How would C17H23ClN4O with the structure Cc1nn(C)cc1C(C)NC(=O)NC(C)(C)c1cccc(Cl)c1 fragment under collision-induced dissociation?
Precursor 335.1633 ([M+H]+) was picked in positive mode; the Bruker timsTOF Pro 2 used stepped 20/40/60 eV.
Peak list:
335.1640 (47) [C17H24ClN4O+]; 166.0979 (23) [C8H12N3O+]; 153.0472 (3) [C9H10Cl+]; 125.0159 (5) [C7H6Cl+]; 123.0923 (100) [C7H11N2+]; 97.0767 (31) [C5H9N2+]; 82.0660 (2); 70.0295 (3) [C3H4NO+]
Collision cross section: 177.1
